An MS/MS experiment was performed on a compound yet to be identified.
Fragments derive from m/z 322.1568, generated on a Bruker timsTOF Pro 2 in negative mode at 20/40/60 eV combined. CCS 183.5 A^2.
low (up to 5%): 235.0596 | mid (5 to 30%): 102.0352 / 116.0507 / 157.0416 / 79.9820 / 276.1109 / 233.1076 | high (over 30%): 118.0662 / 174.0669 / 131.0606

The [M-H]- assignment implies a neutral mass of 322.1568 + 1.0073 = 323.1641 Da.
Mass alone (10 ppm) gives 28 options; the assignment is C19H21N3O2, error +2.2 ppm, RDBE 11.
Going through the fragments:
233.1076 C16H13N2-, loss of C3H7NO2
174.0669 C9H8N3O-, loss of C10H12O
157.0416 C9H5N2O-, loss of C10H15NO
131.0606 C8H7N2-, loss of C11H13NO2
118.0662 C8H8N-, loss of C11H12N2O2
116.0507 C8H6N-, loss of C11H14N2O2
102.0352 C7H4N-, loss of C12H16N2O2
Interpreted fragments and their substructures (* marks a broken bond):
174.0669 *NC(=O)NCc1cccc(C#N)c1
157.0416 *C(=O)NCc1cccc(C#N)c1
131.0606 *NCc1cccc(C#N)c1
118.0662 *Cc1cccc(C#N)c1
Output: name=3-[(3-cyanophenyl)methyl]-1-(2-ethoxy-2-phenylethyl)urea; formula=C19H21N3O2; smiles=CCOC(CNC(=O)NCc1cccc(C#N)c1)c1ccccc1
